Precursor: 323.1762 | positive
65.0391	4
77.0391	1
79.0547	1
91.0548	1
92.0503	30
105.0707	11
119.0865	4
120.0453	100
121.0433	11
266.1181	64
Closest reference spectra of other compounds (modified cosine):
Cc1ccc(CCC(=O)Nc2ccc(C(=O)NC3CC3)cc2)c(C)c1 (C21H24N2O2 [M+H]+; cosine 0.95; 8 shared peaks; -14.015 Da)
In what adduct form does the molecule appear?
[M+H]+
How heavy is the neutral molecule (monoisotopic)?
322.1681
Chemical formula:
C20H22N2O2
Interpreted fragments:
266.1181 C17H16NO2+, 120.0453 C7H6NO+, 92.0503 C6H6N+
Please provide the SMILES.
c1cc(CCC(=O)Nc2ccc(C(=O)NC3CC3)cc2)ccc1C
Instrument:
Bruker timsTOF Pro 2
Energy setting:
20/40/60 eV combined
Collision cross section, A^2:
186.1
